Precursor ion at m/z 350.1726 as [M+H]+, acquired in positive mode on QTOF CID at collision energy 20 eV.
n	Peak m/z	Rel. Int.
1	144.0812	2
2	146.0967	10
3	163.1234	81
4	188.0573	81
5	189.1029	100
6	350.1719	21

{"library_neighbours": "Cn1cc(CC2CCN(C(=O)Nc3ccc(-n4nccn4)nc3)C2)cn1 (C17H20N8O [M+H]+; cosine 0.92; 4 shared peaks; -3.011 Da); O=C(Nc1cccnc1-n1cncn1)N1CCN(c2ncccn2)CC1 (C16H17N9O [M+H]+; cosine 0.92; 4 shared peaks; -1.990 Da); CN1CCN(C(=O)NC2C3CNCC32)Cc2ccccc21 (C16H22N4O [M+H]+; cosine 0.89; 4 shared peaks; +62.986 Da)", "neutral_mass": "349.1651", "candidate_formulas": "C18H19N7O (+0.6 ppm), C10H23F4N7S (-5.3 ppm), C22H23NO3 (-7.1 ppm), C14H25ClFN5O2 (-7.9 ppm); 51 CHNOPSFCl formulas within 10 ppm", "formula": "C18H19N7O", "groups": "urea, pyridine, piperidine", "smiles": "O=C(Nc1cccnc1-n1cncn1)N1CCC(c2ccncc2)CC1", "name": "4-(pyridin-4-yl)-N-[2-(1H-1,2,4-triazol-1-yl)pyridin-3-yl]piperidine-1-carboxamide"}
